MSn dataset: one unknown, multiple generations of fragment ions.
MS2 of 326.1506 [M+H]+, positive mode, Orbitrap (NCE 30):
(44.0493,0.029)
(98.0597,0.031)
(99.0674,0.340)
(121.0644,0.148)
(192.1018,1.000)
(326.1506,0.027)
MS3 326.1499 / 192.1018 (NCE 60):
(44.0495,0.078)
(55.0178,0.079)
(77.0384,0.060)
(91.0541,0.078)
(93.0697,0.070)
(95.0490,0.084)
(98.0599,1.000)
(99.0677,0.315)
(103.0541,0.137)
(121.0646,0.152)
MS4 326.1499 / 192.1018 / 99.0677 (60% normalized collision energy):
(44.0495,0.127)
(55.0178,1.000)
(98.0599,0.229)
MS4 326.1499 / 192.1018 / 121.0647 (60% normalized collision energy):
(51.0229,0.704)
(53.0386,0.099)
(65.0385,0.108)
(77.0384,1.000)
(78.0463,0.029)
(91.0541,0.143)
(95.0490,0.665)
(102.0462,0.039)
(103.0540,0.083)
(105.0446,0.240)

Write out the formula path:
C18H20N3O3+, minus C7H6N2O gives C11H14NO2+, minus C6H5O gives C5H9NO+
C18H20N3O3+, minus C7H6N2O gives C11H14NO2+, minus C3H5NO gives C8H9O+
{"formula": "C18H19N3O3", "smiles": "CC(Oc1ccccc1)C(=O)NCCn1cc(-c2ccoc2)cn1"}
